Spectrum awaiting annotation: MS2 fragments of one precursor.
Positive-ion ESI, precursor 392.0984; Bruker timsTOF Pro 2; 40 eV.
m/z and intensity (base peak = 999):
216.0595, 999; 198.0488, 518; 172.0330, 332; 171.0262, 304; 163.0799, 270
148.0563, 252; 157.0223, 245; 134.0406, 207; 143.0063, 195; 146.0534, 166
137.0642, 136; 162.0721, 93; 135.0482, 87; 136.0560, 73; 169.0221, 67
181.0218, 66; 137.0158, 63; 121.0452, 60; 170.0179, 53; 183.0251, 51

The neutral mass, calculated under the [M+H]+ assumption, is 392.0984 - 1.0073 = 391.0911 Da.
Considering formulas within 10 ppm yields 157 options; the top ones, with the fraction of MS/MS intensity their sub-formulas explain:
C11H17N7O7S +0.3 ppm, 100%
C14H14ClN9O3 +0.8 ppm, 100%
C13H14N9O4P +1.2 ppm, 100%
C19H16ClF2N3O2 +3.1 ppm, 100%
C11H17N7O7S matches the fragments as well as C19H16ClF2N3O2; still, the formula is C19H16ClF2N3O2 (+3.1 ppm, RDBE 12).
Fragment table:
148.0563 C9H7FN+, loss of C10H10ClFN2O2
143.0063 C7H5ClF+, loss of C12H12FN3O2
136.0560 C8H7FN+, loss of C11H10ClFN2O2
135.0482 C8H6FN+, loss of C11H11ClFN2O2
134.0406 C8H5FN+, loss of C11H12ClFN2O2
Candidate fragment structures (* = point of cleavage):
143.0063 *C(*)c1ccc(F)c(Cl)c1
136.0560 *Cc1cc(C#N)ccc1F
135.0482 *Cc1cc(C#N)ccc1F
134.0406 *Cc1cc(C#N)ccc1F
Spectrum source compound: C(=O)(NCc1cc(C#N)ccc1F)N1CCOC(c2ccc(F)c(Cl)c2)C1, C19H16ClF2N3O2.
